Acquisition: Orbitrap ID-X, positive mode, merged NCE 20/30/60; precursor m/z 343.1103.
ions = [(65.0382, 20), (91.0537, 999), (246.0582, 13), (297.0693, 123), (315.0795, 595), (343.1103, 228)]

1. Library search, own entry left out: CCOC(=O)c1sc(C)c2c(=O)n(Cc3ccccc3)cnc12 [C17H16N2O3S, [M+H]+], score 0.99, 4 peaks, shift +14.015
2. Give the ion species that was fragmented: [M+H]+
3. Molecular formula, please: C18H18N2O3S
4. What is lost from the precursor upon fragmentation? C2H4 (ethylene) to 315.0795, C2H6O (ethanol) to 297.0693
5. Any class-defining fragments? 91.0537 = benzyl/tropylium
6. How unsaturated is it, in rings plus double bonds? 11
7. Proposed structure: CCOC(=O)c1sc(C)c2c(=O)n(Cc3ccccc3)c(C)nc12
